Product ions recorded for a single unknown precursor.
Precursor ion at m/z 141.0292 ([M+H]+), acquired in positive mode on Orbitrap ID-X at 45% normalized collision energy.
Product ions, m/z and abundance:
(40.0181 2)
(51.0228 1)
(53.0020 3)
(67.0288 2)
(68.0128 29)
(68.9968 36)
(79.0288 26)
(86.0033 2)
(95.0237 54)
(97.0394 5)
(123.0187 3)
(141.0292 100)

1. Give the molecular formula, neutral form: C5H4N2O3
2. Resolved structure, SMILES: O=C(O)c1c[nH]ncc1=O
